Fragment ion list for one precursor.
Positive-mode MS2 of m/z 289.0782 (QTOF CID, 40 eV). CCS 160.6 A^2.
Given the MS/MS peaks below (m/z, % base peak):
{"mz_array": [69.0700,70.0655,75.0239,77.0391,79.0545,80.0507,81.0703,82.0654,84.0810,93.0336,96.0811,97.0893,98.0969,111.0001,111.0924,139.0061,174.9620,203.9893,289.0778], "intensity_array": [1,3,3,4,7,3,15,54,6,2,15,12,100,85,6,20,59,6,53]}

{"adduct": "[M+H]+", "precursor_ion": "C12H18ClN2O2S+", "formula": "C12H17ClN2O2S", "rdbe": "5", "smiles": "O=S(=O)(NCC1CCCNC1)c1ccccc1Cl", "name": "2-chloro-N-[(piperidin-3-yl)methyl]benzene-1-sulfonamide"}
